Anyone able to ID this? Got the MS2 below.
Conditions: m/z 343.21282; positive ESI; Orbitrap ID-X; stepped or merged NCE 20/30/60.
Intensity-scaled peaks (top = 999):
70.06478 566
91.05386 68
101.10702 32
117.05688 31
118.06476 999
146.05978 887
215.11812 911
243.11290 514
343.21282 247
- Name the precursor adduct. [M+H]+
- What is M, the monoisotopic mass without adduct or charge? 342.2056
- What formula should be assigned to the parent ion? C19H27N4O2+
- Can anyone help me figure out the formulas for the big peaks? 243.11290 C14H15N2O2+, 215.11812 C13H15N2O+, 146.05978 C9H8NO+, 118.06476 C8H8N+, 70.06478 C4H8N+
- Fragment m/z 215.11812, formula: C13H15N2O+
- Loss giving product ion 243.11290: C5H12N2
- Motif-indicating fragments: 70.06478 = pyrrolinium (proline/pyrrolidine immonium)
- Molecular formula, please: C19H26N4O2
- how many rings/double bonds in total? 9
- Which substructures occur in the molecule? amide; tertiary amine; pyridine; piperazine; pyrrolidine
- Annotated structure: CN1CCN(C(=O)C2CCCN2C(=O)C2CC2c2ccncc2)CC1
- What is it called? rac-1-methyl-4-{1-[(1R,2R)-2-(pyridin-4-yl)cyclopropanecarbonyl]pyrrolidine-2-carbonyl}piperazine
